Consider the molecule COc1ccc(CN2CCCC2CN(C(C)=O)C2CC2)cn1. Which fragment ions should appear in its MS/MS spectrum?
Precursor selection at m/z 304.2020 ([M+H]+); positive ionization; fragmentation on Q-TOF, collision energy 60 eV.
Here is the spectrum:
>30%: m/z 94.0656 [C6H8N+], 122.0609 [C7H8NO+]
5-30%: m/z 67.0550 [C5H7+], 78.0344 [C5H4N+], 84.0814 [C5H10N+], 92.0499 [C6H6N+], 93.0577 [C6H7N+], 126.0915 [C7H12NO+]
Ion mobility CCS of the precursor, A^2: 170.4
